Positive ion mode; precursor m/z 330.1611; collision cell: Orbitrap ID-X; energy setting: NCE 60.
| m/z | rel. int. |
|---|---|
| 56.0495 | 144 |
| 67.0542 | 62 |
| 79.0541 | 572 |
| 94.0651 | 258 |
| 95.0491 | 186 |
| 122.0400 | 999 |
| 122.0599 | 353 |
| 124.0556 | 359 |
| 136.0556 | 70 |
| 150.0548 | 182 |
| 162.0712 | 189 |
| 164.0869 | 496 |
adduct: [M+H]+
formula: C18H20FN3O2
smiles: CCc1cc(C(=O)NC2CCN(c3ccccc3F)C2)cc(=O)[nH]1
